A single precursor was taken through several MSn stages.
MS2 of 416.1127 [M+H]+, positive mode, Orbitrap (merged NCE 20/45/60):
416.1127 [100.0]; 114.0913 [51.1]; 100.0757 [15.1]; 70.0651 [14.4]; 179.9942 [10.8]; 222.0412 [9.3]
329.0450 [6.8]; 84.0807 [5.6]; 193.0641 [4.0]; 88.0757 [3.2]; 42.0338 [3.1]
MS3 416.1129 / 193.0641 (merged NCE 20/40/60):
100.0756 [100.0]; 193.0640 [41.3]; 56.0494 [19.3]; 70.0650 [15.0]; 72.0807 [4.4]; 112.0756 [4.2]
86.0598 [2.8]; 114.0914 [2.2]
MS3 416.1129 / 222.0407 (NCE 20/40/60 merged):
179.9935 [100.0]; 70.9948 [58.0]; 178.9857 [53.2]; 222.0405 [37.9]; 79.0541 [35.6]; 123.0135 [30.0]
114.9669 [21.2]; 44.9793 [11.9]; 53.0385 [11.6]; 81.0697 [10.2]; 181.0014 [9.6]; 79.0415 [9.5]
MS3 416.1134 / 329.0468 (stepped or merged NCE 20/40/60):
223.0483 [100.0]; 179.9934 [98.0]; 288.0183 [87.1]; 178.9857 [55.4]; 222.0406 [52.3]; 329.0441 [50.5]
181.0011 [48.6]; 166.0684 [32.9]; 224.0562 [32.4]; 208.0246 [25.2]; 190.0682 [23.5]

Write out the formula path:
C17H26N3O3S3+, minus C11H13NS2 gives C6H13N2O3S+
C17H26N3O3S3+, minus C6H14N2O3S gives C11H12NS2+
C17H26N3O3S3+, minus C4H9NO gives C13H17N2O2S3+
Neutral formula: C17H25N3O3S3. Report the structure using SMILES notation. CC(C)Cc1csc(-c2csc(S(=O)(=O)NCCN3CCOCC3)c2)n1. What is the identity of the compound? 4-[4-(2-METHYLPROPYL)-1,3-THIAZOL-2-YL]-N-[2-(MORPHOLIN-4-YL)ETHYL]THIOPHENE-2-SULFONAMIDE.
